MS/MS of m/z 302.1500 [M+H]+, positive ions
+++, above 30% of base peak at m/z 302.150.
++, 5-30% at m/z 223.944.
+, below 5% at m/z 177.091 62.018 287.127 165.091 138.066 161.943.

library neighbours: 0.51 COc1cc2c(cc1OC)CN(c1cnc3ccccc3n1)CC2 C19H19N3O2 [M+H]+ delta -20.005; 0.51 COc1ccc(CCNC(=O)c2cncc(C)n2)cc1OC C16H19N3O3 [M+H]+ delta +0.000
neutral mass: 301.1426
formula: C16H19N3O3
name: 6,7-dimethoxy-2-(6-methoxypyrimidin-4-yl)-1,2,3,4-tetrahydroisoquinoline
smiles: COc1cc(N2CCc3cc(OC)c(OC)cc3C2)ncn1
instrument: Orbitrap ID-X
collision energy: NCE 20
